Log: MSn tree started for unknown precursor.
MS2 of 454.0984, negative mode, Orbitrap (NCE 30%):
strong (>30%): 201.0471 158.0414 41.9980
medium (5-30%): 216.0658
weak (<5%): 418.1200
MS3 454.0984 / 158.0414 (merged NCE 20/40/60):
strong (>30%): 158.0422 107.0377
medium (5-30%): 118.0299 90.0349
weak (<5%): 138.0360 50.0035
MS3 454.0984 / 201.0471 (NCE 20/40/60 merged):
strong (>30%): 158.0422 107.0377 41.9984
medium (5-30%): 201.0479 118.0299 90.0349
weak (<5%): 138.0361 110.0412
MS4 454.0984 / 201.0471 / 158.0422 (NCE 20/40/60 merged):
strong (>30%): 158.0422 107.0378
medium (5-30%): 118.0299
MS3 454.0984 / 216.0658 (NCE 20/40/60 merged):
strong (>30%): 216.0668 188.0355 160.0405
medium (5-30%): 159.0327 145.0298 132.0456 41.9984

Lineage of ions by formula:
C20H19ClF2N3O5-, minus C9H13ClFNO4 gives C11H6FN2O-, minus CHNO gives C10H5FN-
C20H19ClF2N3O5-, minus C8H9ClF2N2O2 gives C12H10NO3-
adduct	[M+Cl]-
formula	C20H19F2N3O5
smiles	c1cc2c(cc1N1CC(NC(=O)Nc3ccc(OC(F)F)cc3)CC1=O)OCCO2
